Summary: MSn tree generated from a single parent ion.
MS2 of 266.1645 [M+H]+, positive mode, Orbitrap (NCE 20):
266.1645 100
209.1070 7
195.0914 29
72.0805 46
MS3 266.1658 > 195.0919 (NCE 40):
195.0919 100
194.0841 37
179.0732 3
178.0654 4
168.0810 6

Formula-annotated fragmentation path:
C17H20N3+ -(C4H9N)-> C13H11N2+
Elemental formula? C17H19N3. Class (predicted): Organoheterocyclic compounds > Piperazinoazepines. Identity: mirtazapine. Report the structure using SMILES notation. CN1CCN2c3ncccc3Cc3ccccc3C2C1.
